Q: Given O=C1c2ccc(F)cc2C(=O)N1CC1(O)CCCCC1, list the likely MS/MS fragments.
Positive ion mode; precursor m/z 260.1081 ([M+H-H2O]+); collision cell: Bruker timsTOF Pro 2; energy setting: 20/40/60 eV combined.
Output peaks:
mass/charge,Abund
67.055,5
75.023,6
94.022,3
95.029,14
95.086,30
120.025,6
122.016,7
123.024,11
148.021,15
151.019,21
166.030,12
178.030,100
260.109,14
